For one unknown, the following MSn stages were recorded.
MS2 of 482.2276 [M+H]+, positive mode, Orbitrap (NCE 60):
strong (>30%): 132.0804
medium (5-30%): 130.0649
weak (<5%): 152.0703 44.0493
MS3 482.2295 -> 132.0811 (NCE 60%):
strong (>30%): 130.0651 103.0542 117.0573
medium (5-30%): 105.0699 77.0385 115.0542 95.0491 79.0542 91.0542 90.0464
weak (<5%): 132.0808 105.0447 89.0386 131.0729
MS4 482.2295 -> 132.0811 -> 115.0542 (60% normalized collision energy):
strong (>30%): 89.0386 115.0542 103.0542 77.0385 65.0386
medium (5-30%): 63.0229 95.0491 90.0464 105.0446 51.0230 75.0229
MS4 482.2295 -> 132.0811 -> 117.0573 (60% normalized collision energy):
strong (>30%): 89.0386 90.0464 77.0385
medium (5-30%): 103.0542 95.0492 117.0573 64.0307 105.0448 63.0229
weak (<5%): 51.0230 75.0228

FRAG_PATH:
C26H32N3O6+ -(C17H22N2O6)-> C9H10N+ -(H3N)-> C9H7+
C26H32N3O6+ -(C17H22N2O6)-> C9H10N+ -(CH3)-> C8H7N+
{"formula": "C26H31N3O6", "smiles": "CC(NC(=O)C1Cc2ccccc2CN1C(=O)OC(C)(C)C)C(=O)Nc1ccc2c(c1)OCCO2"}
